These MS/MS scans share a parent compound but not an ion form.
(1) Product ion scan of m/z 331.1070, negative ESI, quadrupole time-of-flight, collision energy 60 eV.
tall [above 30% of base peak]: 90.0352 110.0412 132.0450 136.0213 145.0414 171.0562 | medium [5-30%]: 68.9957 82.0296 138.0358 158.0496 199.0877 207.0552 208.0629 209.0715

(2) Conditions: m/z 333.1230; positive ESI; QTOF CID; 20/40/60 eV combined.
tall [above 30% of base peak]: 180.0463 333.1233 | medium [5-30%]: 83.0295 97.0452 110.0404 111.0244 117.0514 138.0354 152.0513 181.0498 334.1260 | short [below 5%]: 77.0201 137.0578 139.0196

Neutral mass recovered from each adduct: 332.1143 from 331.1070 as [M-H]-; 332.1157 from 333.1230 as [M+H]+.
Which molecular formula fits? C15H16F4N2O2. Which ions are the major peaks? from the [M-H]- precursor, 171.0562 C10H7N2O-, 138.0358 C7H5FNO-, 132.0450 C8H6NO-, 110.0412 C6H5FN-, 90.0352 C6H4N-. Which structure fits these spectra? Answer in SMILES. C1CC(C(F)(F)F)CN(C(=O)c2cc(NC(C)=O)ccc2F)C1.
